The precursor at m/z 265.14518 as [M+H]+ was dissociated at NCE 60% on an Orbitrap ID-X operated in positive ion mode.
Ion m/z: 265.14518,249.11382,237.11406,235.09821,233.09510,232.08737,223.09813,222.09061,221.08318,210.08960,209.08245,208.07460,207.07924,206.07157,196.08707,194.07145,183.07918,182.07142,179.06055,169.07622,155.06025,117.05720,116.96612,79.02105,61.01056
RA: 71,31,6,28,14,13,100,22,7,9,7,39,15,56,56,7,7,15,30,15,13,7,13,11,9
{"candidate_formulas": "C13H25FS2 (-1.0 ppm), C16H16N4 (+1.5 ppm), C13H17FN4O (-2.8 ppm), C8H20N6O2S (+4.0 ppm); 6 CHNOPSFCl formulas within 5 ppm", "formula": "C16H16N4", "fragments": "249.11382 C15H13N4+; 223.09813 C13H11N4+; 208.07460 C12H8N4+; 206.07157 C13H8N3+; 196.08707 C12H10N3+", "class": "Pyridines and derivatives / Bipyridines and oligopyridines", "smiles": "CC1CCc2nc(N)c(C#N)c(-c3cccnc3)c2C1"}
